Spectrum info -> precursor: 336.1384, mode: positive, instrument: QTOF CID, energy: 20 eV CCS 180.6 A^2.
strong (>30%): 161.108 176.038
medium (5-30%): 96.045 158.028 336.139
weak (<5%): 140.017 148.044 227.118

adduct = [M+H]+
formula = C16H21N3O3S
smiles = CC(C)c1ccc(-c2noc(CC3CNCCS3(=O)=O)n2)cc1
